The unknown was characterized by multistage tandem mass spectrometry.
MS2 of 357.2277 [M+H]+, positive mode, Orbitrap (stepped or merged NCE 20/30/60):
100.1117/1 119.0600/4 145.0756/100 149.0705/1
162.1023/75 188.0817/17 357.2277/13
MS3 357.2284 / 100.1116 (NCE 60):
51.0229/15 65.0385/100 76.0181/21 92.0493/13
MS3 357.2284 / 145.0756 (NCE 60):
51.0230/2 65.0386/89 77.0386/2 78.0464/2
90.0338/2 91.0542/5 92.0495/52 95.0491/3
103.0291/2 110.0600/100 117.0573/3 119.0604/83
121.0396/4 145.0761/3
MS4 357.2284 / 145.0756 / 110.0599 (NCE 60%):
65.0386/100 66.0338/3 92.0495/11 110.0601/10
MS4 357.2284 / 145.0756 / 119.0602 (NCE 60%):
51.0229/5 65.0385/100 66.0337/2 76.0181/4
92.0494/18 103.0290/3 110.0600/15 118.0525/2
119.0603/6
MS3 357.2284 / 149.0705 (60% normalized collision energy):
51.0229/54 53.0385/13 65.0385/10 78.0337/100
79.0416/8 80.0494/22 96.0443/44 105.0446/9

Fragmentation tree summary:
C20H29N4O2+, minus C11H20N2O2 gives C9H9N2+, minus C2H2 gives C7H7N2+
Question: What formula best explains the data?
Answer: C20H28N4O2
Question: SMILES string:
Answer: Cc1ccc2nc(CNC(=O)NC3CCC4(CCOCC4)CC3)cn2c1
